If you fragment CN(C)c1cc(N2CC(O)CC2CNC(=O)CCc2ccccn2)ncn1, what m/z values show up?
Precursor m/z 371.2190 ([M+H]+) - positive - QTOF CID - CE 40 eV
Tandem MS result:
Dominant	134.061 [C8H8NO+]
Intermediate	106.066 [C7H8N+]; 221.141 [C11H17N4O+]
Minor	181.109 [C8H13N4O+]; 203.130 [C11H15N4+]
CCS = 192.0
